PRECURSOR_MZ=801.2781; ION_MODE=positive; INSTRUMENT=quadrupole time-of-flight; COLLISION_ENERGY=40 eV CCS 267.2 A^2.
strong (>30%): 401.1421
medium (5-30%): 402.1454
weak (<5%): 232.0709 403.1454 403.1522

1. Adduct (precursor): [2M+H]+
2. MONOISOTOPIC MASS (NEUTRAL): 400.1347
3. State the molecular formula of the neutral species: C20H18F2N4O3
